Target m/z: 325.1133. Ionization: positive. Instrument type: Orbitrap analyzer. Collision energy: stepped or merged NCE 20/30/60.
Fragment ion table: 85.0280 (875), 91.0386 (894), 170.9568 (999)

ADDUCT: [M+H-H2O]+
FORMULA: C12H22O11
PRECURSOR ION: C12H21O10+
FRAGMENTS: 91.0386 C3H7O3+, 85.0280 C4H5O2+
CLASS: Organic oxygen compounds / Organooxygen compounds
SMILES: OCC1OC(OCC2OC(O)C(O)C(O)C2O)C(O)C(O)C1O
NAME: melibiose
REPORTED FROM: Escherichia coli, Homo sapiens, Gentiana lutea, Acanthophyllum gypsophiloides, among others
